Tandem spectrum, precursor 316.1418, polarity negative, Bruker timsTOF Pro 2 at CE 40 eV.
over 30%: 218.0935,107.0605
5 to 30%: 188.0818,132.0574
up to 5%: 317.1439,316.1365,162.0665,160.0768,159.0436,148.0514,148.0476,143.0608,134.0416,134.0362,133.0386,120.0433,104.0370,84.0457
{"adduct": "[M-H]-", "fragments": "218.0935 C11H12N3O2-, 188.0818 C10H10N3O-, 148.0514 C7H6N3O-, 134.0362 C6H4N3O-, 132.0574 C7H6N3-, 107.0605 C6H7N2-, 84.0457 C4H6NO-", "formula": "C15H19N5O3", "rdbe": "9", "smiles": "Cn1cc(OC2COCC2NC(=O)c2c[nH]nc2C2CC2)cn1"}
